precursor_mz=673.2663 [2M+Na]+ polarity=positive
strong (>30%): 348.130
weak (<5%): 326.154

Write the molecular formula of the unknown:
C16H18F3N3O
MS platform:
Bruker timsTOF Pro 2
Which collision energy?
20 eV
CCS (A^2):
246.3
